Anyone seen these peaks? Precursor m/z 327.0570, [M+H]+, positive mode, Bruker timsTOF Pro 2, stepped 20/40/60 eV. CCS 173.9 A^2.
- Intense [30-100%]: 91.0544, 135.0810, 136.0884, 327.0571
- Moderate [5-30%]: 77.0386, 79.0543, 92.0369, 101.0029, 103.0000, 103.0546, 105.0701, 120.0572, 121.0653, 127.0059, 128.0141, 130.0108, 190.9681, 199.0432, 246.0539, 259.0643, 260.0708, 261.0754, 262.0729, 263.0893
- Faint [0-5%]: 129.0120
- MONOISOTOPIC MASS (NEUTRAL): 326.0492
- Do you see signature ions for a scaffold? 77.0386 = phenyl
- State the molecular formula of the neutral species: C14H15ClN2O3S
- Rings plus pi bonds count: 8
- Groups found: methoxy; aniline nitrogen; sulfonamide; benzene ring; pyridine; aryl chloride
- Any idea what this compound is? N-(5-chloropyridin-2-yl)-5-methoxy-2,4-dimethylbenzene-1-sulfonamide
- In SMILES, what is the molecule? COc1cc(S(=O)(=O)Nc2ccc(Cl)cn2)c(C)cc1C
